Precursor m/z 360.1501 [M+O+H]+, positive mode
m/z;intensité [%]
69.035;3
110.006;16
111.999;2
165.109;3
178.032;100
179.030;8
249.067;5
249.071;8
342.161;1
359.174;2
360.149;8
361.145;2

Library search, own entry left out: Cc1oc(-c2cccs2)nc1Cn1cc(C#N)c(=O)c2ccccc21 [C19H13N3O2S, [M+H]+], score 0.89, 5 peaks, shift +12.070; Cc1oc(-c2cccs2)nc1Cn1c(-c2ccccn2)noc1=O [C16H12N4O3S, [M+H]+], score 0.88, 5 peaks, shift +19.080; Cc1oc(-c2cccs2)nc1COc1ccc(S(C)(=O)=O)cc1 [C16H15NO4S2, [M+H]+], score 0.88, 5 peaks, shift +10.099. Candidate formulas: C17H21N5OS (+3.6 ppm), C11H21ClF3N7 (-5.8 ppm), C14H19F2N5O3 (+6.7 ppm), C11H26N3O7P (-8.5 ppm); 48 CHNOPSFCl formulas within 10 ppm. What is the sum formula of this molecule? C17H21N5OS. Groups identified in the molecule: tertiary amine; thiophene. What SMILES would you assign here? Cc1oc(-c2ccsc2)nc1CN1CCn2c(nnc2C(C)C)C1. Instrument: Bruker timsTOF Pro 2. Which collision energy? 20/40/60 eV combined. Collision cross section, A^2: 182.6.
